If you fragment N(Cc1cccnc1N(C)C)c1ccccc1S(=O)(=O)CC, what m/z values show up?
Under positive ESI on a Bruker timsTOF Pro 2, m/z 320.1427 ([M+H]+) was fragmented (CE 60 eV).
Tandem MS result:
major (> 30 %): 92.050 [C6H6N+] | moderate (5–30 %): 135.092 [C8H11N2+]; 119.061 [C7H7N2+]; 94.066 [C6H8N+]; 65.039 | minor (≤ 5 %): 108.081 [C7H10N+]
